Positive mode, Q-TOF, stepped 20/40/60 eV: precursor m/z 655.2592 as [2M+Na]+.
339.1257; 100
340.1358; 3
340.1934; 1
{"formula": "C16H20N4OS", "fragments": "339.1257 C16H20N4NaOS+"}
